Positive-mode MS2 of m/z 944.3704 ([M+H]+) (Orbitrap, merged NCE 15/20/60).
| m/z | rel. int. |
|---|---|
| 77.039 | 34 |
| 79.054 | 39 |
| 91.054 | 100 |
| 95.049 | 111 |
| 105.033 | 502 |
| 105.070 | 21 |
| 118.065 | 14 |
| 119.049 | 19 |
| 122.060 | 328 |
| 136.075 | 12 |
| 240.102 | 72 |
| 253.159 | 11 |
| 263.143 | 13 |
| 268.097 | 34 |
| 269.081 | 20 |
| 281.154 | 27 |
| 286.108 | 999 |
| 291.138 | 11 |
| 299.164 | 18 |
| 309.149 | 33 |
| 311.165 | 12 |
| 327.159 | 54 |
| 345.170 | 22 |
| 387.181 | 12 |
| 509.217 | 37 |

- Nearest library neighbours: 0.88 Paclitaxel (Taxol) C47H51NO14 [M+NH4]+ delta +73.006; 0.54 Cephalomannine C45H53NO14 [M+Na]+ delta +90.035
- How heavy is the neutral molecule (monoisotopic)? 943.3626
- Identify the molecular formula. C50H57NO17
- State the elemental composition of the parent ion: C50H58NO17+
- Any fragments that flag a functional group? 105.033 = benzoyl, 91.054 = benzyl/tropylium, 77.039 = phenyl
- RDBE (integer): 23
- Is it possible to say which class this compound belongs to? Lipids and lipid-like molecules > Prenol lipids
- 2D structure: CC(=O)OC12COC1CC(OC1OCC(O)C(O)C1O)C1(C)C(=O)C(O)C3=C(C)C(OC(=O)C(O)C(NC(=O)c4ccccc4)c4ccccc4)CC(O)(C(OC(=O)c4ccccc4)C21)C3(C)C
- Name: 10-Deacetyl-7-xylosyl Paclitaxel
- Exam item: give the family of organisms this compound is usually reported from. Taxaceae
